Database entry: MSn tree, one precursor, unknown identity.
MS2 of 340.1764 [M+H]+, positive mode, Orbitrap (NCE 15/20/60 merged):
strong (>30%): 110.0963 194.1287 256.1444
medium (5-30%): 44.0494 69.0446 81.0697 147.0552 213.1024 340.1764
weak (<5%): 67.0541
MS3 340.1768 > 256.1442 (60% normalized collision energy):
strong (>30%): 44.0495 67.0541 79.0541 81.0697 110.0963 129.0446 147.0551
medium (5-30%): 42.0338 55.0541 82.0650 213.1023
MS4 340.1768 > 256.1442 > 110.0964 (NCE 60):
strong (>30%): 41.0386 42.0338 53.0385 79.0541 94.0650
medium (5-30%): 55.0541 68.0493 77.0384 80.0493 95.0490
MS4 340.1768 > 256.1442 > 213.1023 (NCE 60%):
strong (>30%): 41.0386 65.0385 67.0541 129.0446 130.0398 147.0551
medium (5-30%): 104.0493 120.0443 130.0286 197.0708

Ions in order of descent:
C18H22N5O2+ -(C3H4N2O)-> C15H18N3O+ -(C8H6N2O)-> C7H12N+
C18H22N5O2+ -(C3H4N2O)-> C15H18N3O+ -(C2H5N)-> C13H13N2O+
formula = C18H21N5O2
smiles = C1(Cn2cnc3ccccc3c2=O)CCN(Cc2nc(C)no2)CC1
